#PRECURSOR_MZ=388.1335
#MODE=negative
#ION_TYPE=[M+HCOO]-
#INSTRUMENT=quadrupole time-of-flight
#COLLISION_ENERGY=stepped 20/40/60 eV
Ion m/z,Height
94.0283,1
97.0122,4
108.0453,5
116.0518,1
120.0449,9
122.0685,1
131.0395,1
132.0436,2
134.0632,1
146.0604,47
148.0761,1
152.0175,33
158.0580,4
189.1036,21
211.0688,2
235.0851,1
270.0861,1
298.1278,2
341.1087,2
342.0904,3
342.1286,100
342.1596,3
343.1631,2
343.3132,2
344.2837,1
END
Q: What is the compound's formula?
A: C18H21N3O2S
Q: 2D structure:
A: C1C2CC(CN1C(=O)NCc1cscc1C)Cn1c2cccc1=O
